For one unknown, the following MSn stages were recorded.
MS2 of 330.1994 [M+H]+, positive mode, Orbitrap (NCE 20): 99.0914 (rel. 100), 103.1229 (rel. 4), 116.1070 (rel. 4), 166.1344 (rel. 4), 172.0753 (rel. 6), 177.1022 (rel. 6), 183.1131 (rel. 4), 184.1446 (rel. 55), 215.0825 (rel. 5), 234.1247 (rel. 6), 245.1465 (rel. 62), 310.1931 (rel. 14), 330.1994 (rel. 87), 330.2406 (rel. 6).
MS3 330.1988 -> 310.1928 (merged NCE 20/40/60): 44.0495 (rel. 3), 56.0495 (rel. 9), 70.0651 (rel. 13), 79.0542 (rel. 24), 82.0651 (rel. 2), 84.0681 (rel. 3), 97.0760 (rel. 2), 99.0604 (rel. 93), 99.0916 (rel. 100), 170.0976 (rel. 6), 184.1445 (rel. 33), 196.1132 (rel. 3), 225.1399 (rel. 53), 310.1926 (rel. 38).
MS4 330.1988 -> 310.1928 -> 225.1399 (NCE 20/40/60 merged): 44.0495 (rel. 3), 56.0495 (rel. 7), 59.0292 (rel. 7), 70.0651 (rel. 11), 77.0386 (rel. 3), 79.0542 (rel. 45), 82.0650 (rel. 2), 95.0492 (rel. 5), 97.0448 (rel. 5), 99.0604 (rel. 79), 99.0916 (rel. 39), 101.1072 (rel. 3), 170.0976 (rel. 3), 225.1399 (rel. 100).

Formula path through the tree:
C16H26F2N3O2+ -(FH)-> C16H25FN3O2+ -(C4H7NO)-> C12H18FN2O+
Formula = C16H25F2N3O2
Smiles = O=C(CN1CCN(C(=O)C2CCCC(F)(F)C2)CC1)NC1CC1
Name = N-cyclopropyl-2-[4-(3,3-difluorocyclohexanecarbonyl)piperazin-1-yl]acetamide
